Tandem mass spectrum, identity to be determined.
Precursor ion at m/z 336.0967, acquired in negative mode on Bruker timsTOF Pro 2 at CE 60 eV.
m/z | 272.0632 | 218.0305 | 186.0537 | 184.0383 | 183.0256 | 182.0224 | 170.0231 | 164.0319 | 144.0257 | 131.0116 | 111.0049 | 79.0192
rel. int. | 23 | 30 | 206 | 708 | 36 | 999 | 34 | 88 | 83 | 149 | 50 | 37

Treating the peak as [M-H]- leaves a neutral of 336.0967 + 1.0073 = 337.1040 Da.
Tolerance 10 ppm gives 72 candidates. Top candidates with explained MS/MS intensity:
C11H20N3O7P +0.3 ppm, 100%
C16H14F3N3O2 +0.5 ppm, 100%
C9H14F3N9S -1.5 ppm, 100%
C14H19N5OS2 +2.6 ppm, 100%
C13H15N5O6 +5.2 ppm, 100%
On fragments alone C16H14F3N3O2 and C13H15N5O6 are a draw. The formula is C16H14F3N3O2 (+0.5 ppm, RDBE 10).
Candidate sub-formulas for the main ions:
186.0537 C9H7F3N-, loss of C7H6N2O2
184.0383 C9H5F3N-, loss of C7H8N2O2
182.0224 C9H3F3N-, loss of C7H10N2O2
170.0231 C8H3F3N-, loss of C8H10N2O2
164.0319 C9H4F2N-, loss of C7H9FN2O2
144.0257 C9H3FN-, loss of C7H10F2N2O2
131.0116 C6H2F3-, loss of C10H11N3O2
111.0049 C6HF2-, loss of C10H12FN3O2
Fragment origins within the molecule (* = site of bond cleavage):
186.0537 *N1CCCc2c1cc(F)c(F)c2F
184.0383 *N1CCCc2c1cc(F)c(F)c2F
131.0116 *c1cc(F)c(F)c(F)c1*
The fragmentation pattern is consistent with Cc1n[nH]c(=O)c(C(=O)N2CCCc3c2cc(F)c(F)c3F)c1C, formula C16H14F3N3O2.
